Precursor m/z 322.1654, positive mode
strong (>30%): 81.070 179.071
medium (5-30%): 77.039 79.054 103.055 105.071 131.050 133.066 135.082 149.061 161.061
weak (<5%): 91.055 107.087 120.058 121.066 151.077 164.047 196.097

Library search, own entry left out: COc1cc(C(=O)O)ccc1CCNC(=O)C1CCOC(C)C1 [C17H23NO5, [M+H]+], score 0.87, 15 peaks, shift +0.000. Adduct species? [M+H]+. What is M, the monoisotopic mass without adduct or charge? 321.1576. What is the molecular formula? C17H23NO5. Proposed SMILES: COc1cc(C(=O)O)ccc1CCNC(=O)C1CCC(O)CC1. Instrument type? Bruker timsTOF Pro 2. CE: 40 eV. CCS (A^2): 179.8.
